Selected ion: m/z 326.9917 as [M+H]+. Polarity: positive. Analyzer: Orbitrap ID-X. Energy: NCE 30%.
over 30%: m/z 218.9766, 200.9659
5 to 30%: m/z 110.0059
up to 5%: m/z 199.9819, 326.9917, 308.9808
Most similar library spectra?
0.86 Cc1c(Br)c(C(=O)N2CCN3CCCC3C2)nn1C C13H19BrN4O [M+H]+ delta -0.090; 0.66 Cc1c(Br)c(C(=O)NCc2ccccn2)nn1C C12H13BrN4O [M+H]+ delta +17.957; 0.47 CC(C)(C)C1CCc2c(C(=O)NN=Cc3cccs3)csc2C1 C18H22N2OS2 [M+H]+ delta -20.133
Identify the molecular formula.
C11H11BrN4OS
Resolved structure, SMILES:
Cc1c(Br)c(C(=O)NN=Cc2ccsc2)nn1C
